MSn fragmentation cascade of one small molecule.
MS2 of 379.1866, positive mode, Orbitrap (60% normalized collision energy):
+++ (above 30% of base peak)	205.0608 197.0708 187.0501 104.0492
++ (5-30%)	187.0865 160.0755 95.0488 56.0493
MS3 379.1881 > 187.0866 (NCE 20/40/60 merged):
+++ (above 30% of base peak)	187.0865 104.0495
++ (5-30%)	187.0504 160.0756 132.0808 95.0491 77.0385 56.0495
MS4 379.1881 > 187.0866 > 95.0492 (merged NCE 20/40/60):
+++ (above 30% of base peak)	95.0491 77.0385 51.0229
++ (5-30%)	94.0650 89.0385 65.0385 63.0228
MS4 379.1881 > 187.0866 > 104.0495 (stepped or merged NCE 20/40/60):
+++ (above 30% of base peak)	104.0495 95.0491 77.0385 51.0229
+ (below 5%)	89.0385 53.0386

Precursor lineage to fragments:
C20H23N6O2+ -(C9H12N4O)-> C11H11N2O+
Adduct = [M+H]+
Formula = C20H22N6O2
Smiles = CCOc1cn(-c2ccccc2)nc1C(=O)N1CCN(c2ncccn2)CC1
